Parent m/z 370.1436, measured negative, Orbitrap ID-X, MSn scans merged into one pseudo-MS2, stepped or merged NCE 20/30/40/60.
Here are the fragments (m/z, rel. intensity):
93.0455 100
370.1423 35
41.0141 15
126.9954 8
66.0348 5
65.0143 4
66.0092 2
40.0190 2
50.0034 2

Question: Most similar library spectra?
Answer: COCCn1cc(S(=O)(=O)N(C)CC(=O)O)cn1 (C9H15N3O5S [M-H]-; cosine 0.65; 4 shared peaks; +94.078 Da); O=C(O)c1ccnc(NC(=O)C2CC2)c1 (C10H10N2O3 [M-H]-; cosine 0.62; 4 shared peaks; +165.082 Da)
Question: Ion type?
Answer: [M-H]-
Question: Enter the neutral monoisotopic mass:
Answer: 371.1513
Question: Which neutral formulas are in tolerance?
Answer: C17H18FN7O2 (+0.7 ppm), C19H22ClN5O (-1.1 ppm), C22H20F3NO (+3.2 ppm); 39 CHNOPSFCl formulas within 5 ppm
Question: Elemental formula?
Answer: C19H22ClN5O
Question: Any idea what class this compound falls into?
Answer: Phenol ethers
Question: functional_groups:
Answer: nitrile; guanidine; benzene ring; pyridine; aryl chloride
Question: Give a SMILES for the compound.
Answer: N#CNC(=NCCCCCCOc1ccc(Cl)cc1)Nc1ccncc1
